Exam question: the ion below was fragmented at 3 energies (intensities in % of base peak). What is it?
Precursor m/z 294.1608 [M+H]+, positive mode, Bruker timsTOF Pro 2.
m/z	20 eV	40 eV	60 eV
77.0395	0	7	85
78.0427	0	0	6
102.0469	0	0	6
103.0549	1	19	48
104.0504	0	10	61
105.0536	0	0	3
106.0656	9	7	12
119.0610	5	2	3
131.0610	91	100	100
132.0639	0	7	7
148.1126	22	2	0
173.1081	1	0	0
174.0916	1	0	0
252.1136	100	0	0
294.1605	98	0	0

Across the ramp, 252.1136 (C15H14N3O+) is the base peak at the low end and 131.0610 (C8H7N2+) at the high end.
FRAGMENTS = 252.1136 C15H14N3O+, 148.1126 C10H14N+, 131.0610 C8H7N2+, 106.0656 C7H8N+, 104.0504 C7H6N+, 103.0549 C8H7+, 77.0395 C6H5+
FORMULA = C18H19N3O
SMILES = CC(C)N(C(=O)Cn1ncc2ccccc21)c1ccccc1
NAME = 2-(1H-indazol-1-yl)-N-phenyl-N-(propan-2-yl)acetamide
